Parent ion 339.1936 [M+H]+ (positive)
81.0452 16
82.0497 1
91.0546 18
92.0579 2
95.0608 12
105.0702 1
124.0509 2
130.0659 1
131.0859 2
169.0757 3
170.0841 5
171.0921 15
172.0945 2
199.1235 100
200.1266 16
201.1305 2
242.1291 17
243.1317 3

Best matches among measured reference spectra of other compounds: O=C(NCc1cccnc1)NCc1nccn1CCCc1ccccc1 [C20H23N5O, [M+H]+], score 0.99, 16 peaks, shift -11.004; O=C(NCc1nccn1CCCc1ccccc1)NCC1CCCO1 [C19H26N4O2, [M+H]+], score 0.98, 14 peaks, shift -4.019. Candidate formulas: C18H22N6O (+2.4 ppm), C16H27N4O2P (-2.5 ppm), C15H26N6OS (-7.6 ppm), C19H27FO4 (-8.9 ppm); 35 CHNOPSFCl formulas within 10 ppm. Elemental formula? C18H22N6O. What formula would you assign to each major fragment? 242.1291 C14H16N3O+; 199.1235 C13H15N2+; 95.0608 C5H7N2+; 91.0546 C7H7+; 81.0452 C4H5N2+. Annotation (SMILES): C(CCc1ccccc1)n1ccnc1CNC(=O)NCc1cc[nH]n1. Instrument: Bruker timsTOF Pro 2. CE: 40 eV. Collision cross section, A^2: 179.6.
